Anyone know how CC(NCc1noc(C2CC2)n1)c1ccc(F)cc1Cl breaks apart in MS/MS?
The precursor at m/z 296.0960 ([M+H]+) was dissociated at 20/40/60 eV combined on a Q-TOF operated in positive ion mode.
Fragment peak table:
# m/e	height %
157.022	100
140.082	16
137.015	15
129.045	3
121.045	26
101.039	50
95.029	4
75.023	11
CCS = 167.6
